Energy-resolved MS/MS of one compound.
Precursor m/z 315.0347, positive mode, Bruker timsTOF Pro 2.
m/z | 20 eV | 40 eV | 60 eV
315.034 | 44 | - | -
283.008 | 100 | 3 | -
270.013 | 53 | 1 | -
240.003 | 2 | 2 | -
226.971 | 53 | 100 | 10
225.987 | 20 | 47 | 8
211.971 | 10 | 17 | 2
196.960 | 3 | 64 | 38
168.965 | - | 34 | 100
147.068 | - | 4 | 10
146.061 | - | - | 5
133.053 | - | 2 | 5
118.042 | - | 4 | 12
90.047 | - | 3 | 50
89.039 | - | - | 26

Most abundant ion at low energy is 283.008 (C11H12BrN2O2+); at high energy it is 168.965 (C7H6Br+).
{"adduct": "[M+H]+", "fragments": "283.008 C11H12BrN2O2+, 270.013 C11H13BrNO2+, 226.971 C9H8BrO2+, 225.987 C9H9BrNO+, 211.971 C8H7BrNO+, 196.960 C8H6BrO+, 168.965 C7H6Br+, 147.068 C9H9NO+", "formula": "C12H15BrN2O3", "smiles": "COC(=O)c1ccc(Br)cc1CN(C)CC(N)=O"}
